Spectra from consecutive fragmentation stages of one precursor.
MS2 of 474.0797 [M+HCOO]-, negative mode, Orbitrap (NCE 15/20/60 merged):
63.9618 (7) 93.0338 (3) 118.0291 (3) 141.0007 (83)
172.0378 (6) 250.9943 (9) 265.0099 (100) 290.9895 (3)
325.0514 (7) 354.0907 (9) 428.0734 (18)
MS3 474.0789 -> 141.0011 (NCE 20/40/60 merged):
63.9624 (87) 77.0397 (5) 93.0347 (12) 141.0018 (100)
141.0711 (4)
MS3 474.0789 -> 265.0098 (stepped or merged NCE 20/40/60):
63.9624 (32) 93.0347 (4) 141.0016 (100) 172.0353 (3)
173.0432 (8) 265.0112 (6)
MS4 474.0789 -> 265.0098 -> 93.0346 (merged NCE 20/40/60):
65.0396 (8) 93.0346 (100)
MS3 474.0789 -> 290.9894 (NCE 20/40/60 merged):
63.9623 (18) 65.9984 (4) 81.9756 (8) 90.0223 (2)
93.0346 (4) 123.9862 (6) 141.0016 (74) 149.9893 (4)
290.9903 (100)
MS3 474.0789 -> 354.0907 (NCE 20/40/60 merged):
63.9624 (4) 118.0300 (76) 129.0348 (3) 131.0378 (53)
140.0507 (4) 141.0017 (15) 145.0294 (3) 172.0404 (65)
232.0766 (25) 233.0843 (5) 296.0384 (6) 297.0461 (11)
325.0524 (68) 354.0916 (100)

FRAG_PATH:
C21H20N3O6S2- -(C15H15N3O4S)-> C6H5O2S-
C21H20N3O6S2- -(C10H11NO4)-> C11H9N2O2S2- -(C5H4N2OS2)-> C6H5O-
C21H20N3O6S2- -(C9H13NO3)-> C12H7N2O3S2-
Q: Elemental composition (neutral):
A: C20H19N3O4S2
Q: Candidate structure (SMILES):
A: O(CC)c1ccc(NC(=O)CSc2ccc(S(=O)(=O)c3ccccc3)nn2)cc1
Q: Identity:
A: 2-{[6-(BENZENESULFONYL)PYRIDAZIN-3-YL]SULFANYL}-N-(4-ETHOXYPHENYL)ACETAMIDE
